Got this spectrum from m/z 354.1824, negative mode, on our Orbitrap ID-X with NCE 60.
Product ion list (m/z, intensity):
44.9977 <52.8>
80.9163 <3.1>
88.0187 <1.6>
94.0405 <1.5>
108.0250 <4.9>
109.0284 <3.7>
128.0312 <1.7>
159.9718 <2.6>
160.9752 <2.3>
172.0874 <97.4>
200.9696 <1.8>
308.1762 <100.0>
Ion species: [M+HCOO]-
Determine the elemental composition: C19H23N3O
State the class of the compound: Benzodiazines
Substance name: 2-bicyclo[2.2.1]hept-2-yl-N-(2,3-dimethylquinoxalin-6-yl)acetamide
SMILES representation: Cc1nc2ccc(NC(=O)CC3CC4CCC3C4)cc2nc1C
